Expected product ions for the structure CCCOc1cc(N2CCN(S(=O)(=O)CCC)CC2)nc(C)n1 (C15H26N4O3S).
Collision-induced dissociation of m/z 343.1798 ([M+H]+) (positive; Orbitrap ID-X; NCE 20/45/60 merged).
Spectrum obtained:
BEGIN PEAKS
69.057; 2% "C4H7N+",
125.058; 6% "C5H7N3O+",
126.066; 36%,
138.066; 7% "C6H8N3O+",
139.074; 20% "C6H9N3O+",
151.074; 3% "C7H9N3O+",
152.082; 15% "C7H10N3O+",
164.082; 8% "C8H10N3O+",
165.090; 4% "C8H11N3O+",
166.097; 4% "C8H12N3O+",
179.093; 3%,
193.108; 5% "C9H13N4O+",
194.116; 3% "C9H14N4O+",
195.124; 6% "C9H15N4O+",
301.133; 47% "C12H21N4O3S+",
343.179; 100% "C15H27N4O3S+"
END PEAKS
